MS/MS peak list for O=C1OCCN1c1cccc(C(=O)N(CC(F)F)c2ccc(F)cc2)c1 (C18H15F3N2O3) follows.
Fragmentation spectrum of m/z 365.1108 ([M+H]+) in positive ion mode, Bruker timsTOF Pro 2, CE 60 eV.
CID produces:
91.0546=1000,117.0577=615 <C8H7N+>,106.0657=589,162.0555=421 <C9H8NO2+>,190.0520=385,134.0604=323 <C8H8NO+>,79.0551=297,127.0357=208,77.0393=205,118.0653=201 <C8H8N+>,124.0554=162 <C7H7FN+>,116.0501=130
